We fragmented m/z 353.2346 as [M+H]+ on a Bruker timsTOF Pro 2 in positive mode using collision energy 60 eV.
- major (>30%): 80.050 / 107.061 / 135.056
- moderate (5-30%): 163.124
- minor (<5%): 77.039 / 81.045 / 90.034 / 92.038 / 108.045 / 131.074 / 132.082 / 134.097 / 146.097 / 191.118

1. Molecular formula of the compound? C21H28N4O
2. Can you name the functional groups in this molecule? amide, aniline nitrogen, benzene ring, pyrazole
3. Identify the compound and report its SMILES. CC(C)Cn1ncc(C(=O)N2CCN(C)c3ccccc3C2)c1C1CC1
